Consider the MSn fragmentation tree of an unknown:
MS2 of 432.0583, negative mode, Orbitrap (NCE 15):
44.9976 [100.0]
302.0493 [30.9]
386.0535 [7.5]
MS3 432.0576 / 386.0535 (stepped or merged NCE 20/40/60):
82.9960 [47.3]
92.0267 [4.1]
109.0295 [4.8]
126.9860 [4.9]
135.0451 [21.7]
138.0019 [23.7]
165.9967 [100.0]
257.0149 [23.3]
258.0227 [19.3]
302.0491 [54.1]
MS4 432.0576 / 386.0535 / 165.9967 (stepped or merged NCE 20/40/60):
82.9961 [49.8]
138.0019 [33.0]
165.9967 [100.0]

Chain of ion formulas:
C20H18NO6S2-, minus CH2O2 gives C19H16NO4S2-, minus C12H12O2S gives C7H4NO2S-
- Adduct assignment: [M+HCOO]-
- Candidate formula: C19H17NO4S2
- Annotated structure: O=C(NCC(O)(c1ccsc1)c1cccs1)c1cccc2c1OCCO2
